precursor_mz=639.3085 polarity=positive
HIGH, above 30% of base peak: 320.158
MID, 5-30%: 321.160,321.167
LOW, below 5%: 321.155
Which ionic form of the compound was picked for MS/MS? [2M+H]+
Give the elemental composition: C17H19F2N3O
Structure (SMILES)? Cc1n[nH]c(C)c1CC(=O)N1CCC(F)(c2ccccc2F)C1
Name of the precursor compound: 2-(3,5-dimethyl-1H-pyrazol-4-yl)-1-[3-fluoro-3-(2-fluorophenyl)pyrrolidin-1-yl]ethan-1-one
Which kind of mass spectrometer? Bruker timsTOF Pro 2
Collision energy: 40 eV
CCS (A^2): 267.0
